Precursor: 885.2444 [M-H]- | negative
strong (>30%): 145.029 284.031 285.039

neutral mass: 886.2532
formula: C42H46O21
fragments: 145.029 C9H5O2-
class: Phenylpropanoids and polyketides > Flavonoids > Flavonoid glycosides
np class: Shikimates and Phenylpropanoids; Flavonoids
groups: ester; phenol; alcohol; glycoside; benzene ring
smiles: CC1OC(OCC2OC(Oc3c(-c4ccc(O)cc4)oc4cc(OC5OC(C)C(O)C(O)C5O)cc(O)c4c3=O)C(O)C(O)C2OC(=O)C=Cc2ccc(O)cc2)C(O)C(O)C1O
reported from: Eustoma exaltatum
instrument: Orbitrap ID-X
collision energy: 30% (normalized)
